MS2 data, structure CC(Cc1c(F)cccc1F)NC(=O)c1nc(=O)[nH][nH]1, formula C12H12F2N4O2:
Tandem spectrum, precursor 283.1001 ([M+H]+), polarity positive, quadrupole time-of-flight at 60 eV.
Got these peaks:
strong (>30%): 112.015 [C3H2N3O2+] 127.036 [C7H5F2+]
medium (5-30%): 69.008 [C2HN2O+] 84.019 [C2H2N3O+] 101.020 107.030
weak (<5%): 77.038 [C6H5+]
Ion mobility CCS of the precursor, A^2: 158.8
